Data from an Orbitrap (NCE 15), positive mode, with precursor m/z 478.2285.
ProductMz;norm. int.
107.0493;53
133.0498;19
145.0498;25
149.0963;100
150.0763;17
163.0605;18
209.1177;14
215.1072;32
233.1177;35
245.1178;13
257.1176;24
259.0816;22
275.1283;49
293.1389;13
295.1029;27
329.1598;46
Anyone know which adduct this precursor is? [M+NH4]+
Mass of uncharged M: 460.1945
Give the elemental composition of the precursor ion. C21H36NO11+
Loss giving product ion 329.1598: C5H11NO4
Diagnostic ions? 107.0493 = hydroxybenzyl
Elemental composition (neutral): C21H32O11
Please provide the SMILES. CC(CCc1ccc(O)cc1)OC1OC(COC2OC(CO)C(O)C2O)C(O)C(O)C1O
Identified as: 6''-Arabinosylrhododendrin
Typical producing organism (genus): Betula
